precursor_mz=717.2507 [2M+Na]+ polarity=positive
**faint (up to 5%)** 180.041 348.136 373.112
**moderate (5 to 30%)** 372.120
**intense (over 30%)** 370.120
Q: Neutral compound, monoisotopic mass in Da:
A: 347.1304
Q: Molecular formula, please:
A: C17H21N3O3S
Q: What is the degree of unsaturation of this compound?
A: 9
Q: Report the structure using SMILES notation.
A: N(C1CC1)S(=O)(=O)C1CCN(Cc2cc3ccccc3[nH]c2=O)C1
Q: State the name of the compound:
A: N-cyclopropyl-1-[(2-oxo-1,2-dihydroquinolin-3-yl)methyl]pyrrolidine-3-sulfonamide
Q: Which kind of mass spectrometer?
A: Bruker timsTOF Pro 2
Q: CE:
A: 40 eV
Q: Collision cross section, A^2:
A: 256.2
